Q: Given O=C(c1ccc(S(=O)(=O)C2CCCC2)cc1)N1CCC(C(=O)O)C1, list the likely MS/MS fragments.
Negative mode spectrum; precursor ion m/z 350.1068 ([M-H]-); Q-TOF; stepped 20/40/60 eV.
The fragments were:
350.106 100
306.116 79
209.064 56
139.993 36
196.007 10
148.040 8
133.032 7
76.031 5
132.046 4
